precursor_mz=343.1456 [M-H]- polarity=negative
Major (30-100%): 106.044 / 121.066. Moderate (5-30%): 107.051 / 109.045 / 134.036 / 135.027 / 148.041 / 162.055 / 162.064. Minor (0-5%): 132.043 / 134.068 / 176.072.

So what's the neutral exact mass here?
344.1536
Possible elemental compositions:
C14H21F5N2O2 (+1.6 ppm), C19H21FN2O3 (-2.2 ppm), C13H29ClN2O4S (-2.3 ppm), C13H26ClFN2O5 (+4.2 ppm), C18H26ClFO3 (-7.5 ppm); 61 CHNOPSFCl formulas within 10 ppm
Formula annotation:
C19H21FN2O3
Fragment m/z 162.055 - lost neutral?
C10H12FNO
Predicted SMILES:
COc1ccc(C(=O)NCCNC(=O)Cc2ccc(F)cc2)c(C)c1
MS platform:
Bruker timsTOF Pro 2
Energy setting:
60 eV
CCS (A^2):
183.9
